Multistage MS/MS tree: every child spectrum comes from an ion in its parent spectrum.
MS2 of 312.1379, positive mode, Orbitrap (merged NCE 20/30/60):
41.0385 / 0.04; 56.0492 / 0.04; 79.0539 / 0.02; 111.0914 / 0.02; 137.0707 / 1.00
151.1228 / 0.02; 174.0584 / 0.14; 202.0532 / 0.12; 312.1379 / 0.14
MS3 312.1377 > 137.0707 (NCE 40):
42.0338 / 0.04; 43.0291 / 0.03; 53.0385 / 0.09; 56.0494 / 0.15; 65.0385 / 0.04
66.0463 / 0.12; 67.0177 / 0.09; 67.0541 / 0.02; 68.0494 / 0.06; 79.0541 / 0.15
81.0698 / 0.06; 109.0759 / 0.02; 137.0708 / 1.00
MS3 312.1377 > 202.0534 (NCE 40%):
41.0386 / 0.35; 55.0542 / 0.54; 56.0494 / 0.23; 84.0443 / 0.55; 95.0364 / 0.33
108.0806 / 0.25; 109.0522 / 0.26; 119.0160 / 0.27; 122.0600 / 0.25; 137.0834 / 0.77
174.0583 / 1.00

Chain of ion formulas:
C14H22N3O3S+ -(C7H13NO2S)-> C7H9N2O+
C14H22N3O3S+ -(C6H10N2)-> C8H12NO3S+
ADDUCT	[M+H]+
FORMULA	C14H21N3O3S
SMILES	n1c(C)c(C(=O)N(CC=C)C2CCS(=O)(=O)C2)c(C)n1C
